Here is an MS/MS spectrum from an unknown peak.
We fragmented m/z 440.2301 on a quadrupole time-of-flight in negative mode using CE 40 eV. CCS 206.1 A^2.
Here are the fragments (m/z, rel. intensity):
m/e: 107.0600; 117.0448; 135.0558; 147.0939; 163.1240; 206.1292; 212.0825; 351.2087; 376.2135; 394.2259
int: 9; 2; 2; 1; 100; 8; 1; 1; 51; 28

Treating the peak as [M+HCOO]- leaves a neutral of 440.2301 - 44.9982 = 395.2319 Da.
Of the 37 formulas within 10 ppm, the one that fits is C22H29N5O2 (-0.6 ppm, RDBE 11).
Major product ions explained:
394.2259 C22H28N5O2-, loss of formic acid from the adduct (CH2O2)
376.2135 C22H26N5O-, loss of CH4O3
206.1292 C11H16N3O-, loss of C12H14N2O3
163.1240 C10H15N2-, loss of C13H15N3O4
107.0600 C6H7N2-, loss of C17H23N3O4
Which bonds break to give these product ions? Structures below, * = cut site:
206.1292 *NC(=O)c1cnn(CC(C)C)c1C1CC1
163.1240 *c1cnn(CC(C)C)c1C1CC1
107.0600 *c1cnn(*)c1C1CC1
Assigned: N-[1-(2-carbamoylphenyl)pyrrolidin-3-yl]-5-cyclopropyl-1-(2-methylpropyl)-1H-pyrazole-4-carboxamide / C22H29N5O2 / C1CC(NC(=O)c2cnn(CC(C)C)c2C2CC2)CN1c1ccccc1C(N)=O
